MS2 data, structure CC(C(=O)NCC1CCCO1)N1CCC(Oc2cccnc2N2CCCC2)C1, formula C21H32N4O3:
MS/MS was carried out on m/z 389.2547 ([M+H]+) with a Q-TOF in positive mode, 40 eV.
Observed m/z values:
strong: m/z 96.081 [C6H10N+] 165.103 [C9H13N2O+] 225.161 [C12H21N2O2+]
medium: m/z 98.097 [C6H12N+] 114.092 [C6H12NO+] 154.123 [C9H16NO+] 163.087 [C9H11N2O+]
weak: m/z 123.056 [C6H7N2O+] 128.108 [C7H14NO+]
